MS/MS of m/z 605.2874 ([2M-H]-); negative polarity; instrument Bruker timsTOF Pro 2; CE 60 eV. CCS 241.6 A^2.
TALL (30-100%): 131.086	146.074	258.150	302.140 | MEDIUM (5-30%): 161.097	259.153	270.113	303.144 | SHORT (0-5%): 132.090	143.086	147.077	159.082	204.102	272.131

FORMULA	C17H21NO4
GROUPS	carboxylic acid, amide, methoxy, benzene ring, pyrrolidine
SMILES	COc1cc(C2(C(=O)N3CCC(C(=O)O)C3)CC2)ccc1C
NAME	1-[1-(3-methoxy-4-methylphenyl)cyclopropanecarbonyl]pyrrolidine-3-carboxylic acid
